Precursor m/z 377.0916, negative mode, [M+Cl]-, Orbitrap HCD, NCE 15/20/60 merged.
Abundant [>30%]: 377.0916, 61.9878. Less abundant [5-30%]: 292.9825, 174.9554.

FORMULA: C13H21F3N2O3S
RDBE: 3
SMILES: CC(C)NC(=O)CN1CC2C(C(F)(F)F)(CCCS2(=O)=O)C1
